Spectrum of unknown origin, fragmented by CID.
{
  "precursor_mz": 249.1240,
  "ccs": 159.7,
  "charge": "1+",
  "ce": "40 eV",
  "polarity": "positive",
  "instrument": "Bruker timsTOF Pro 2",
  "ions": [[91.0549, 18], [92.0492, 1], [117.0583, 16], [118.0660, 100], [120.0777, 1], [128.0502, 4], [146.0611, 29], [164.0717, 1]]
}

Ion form [M+H]+; neutral M computed as 249.1240 - 1.0073 = 248.1167.
Note: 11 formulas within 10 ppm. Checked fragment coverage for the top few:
C13H16N2O3 +2.5 ppm, 99%
C8H17ClN6O +6.0 ppm, 18%
C7H17N6O2P +6.7 ppm, 97%
C11H13FN6 -7.5 ppm, 81%
Tied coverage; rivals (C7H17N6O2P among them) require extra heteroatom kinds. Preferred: C13H16N2O3, +2.5 ppm, RDBE 7.
Fragment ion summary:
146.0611 C9H8NO+, loss of C4H9NO2
128.0502 C9H6N+, loss of C4H11NO3
118.0660 C8H8N+, loss of C5H9NO3
117.0583 C8H7N+, loss of C5H10NO3
91.0549 C7H7+, loss of C6H10N2O3
Putative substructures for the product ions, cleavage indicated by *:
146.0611 *C(=O)C1CC1c1cccnc1
118.0660 *C1CC1c1cccnc1
117.0583 *C1CC1c1cccnc1
Formula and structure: C13H16N2O3; CN(CCC(=O)O)C(=O)C1CC1c1cccnc1
Can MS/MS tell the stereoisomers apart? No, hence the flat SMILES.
